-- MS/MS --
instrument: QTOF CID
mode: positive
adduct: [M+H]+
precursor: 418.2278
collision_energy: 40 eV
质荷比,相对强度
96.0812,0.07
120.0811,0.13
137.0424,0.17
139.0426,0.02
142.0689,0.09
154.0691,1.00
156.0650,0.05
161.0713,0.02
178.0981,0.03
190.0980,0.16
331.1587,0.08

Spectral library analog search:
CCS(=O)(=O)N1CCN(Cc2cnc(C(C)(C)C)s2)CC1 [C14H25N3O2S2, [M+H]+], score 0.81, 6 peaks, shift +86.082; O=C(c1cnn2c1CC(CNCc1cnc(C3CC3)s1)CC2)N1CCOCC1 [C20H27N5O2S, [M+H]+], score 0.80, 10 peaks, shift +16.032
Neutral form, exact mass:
417.2198
Molecular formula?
C21H31N5O2S
Formula, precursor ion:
C21H32N5O2S+
Write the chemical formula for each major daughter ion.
190.0980 C10H12N3O+, 154.0691 C8H12NS+, 142.0689 C7H12NS+, 137.0424 C8H9S+, 120.0811 C8H10N+
Suggested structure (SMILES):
CC(C)(C)c1ncc(CNCC2CCn3ncc(C(=O)N4CCOCC4)c3C2)s1
